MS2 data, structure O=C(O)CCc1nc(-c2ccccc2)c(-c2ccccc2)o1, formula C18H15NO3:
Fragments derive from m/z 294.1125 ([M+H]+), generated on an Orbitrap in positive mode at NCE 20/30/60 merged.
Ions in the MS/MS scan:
**> 30 %** 103.0539, 276.1017 [C18H14NO2+]
**5–30 %** 206.0964 [C15H12N+], 234.0912 [C16H12NO+], 294.1123 [C18H16NO3+]
**≤ 5 %** 95.0488, 115.0540, 117.0697
